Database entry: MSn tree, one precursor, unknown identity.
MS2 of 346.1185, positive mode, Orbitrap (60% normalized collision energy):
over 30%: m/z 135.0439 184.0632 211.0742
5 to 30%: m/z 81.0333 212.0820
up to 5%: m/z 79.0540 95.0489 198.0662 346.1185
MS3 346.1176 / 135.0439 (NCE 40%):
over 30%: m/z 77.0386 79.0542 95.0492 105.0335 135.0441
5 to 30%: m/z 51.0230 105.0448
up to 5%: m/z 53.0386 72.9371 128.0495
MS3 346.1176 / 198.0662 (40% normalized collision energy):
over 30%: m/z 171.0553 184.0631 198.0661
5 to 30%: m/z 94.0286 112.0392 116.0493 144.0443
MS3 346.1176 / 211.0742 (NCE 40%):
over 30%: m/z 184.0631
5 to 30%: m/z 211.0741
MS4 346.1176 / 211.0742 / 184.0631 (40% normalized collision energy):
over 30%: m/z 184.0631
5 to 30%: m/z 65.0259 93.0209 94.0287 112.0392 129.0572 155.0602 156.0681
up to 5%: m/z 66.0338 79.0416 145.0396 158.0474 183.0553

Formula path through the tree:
C20H16N3O3+, minus C12H9N3O gives C8H7O2+
C20H16N3O3+, minus C6H5N3O gives C14H11O2+
{"adduct": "[M+H]+", "formula": "C20H15N3O3", "name": "N-(1,3-benzodioxol-5-ylmethyl)-4-([1,3]oxazolo[4,5-b]pyridin-2-yl)aniline", "smiles": "c1cnc2nc(-c3ccc(NCc4ccc5c(c4)OCO5)cc3)oc2c1"}
